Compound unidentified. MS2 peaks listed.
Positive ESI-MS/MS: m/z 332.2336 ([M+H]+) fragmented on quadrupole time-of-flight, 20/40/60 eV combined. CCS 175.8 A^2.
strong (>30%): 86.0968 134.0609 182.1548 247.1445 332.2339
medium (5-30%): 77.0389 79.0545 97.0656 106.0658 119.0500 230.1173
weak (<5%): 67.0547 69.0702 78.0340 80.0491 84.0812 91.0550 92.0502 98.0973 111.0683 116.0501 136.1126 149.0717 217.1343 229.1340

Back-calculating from [M+H]+, 332.2336 - 1.0073 yields a neutral mass of 331.2263 Da.
At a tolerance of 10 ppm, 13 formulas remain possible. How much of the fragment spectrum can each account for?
C19H29N3O2 +1.0 ppm, 100%
C14H30ClN7 +3.6 ppm, 83%
C12H26FN9O +5.7 ppm, 74%
C15H25N9 +9.2 ppm, 69%
The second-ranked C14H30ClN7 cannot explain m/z 97.0656, whereas C19H29N3O2 assigns it as C6H9O+.
The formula C19H29N3O2 best accounts for the observed fragments, at +1.0 ppm and RDBE 7.
Product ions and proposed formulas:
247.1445 C14H19N2O2+, loss of piperidine (C5H11N)
182.1548 C11H20NO+, loss of C8H10N2O
134.0609 C8H8NO+, loss of C11H22N2O
97.0656 C6H9O+, loss of C13H21N3O
86.0968 C5H12N+, loss of C14H18N2O2
Candidate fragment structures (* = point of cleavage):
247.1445 *C1(CNCc2cccc(C(N)=O)c2)CCOCC1
182.1548 *CC1(N2CCCCC2)CCOCC1
134.0609 *Cc1cccc(C(N)=O)c1
97.0656 *CC1(*)CCOCC1
The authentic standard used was 3-[({[4-(piperidin-1-yl)oxan-4-yl]methyl}amino)methyl]benzamide, C19H29N3O2, SMILES NC(=O)c1cccc(CNCC2(N3CCCCC3)CCOCC2)c1.
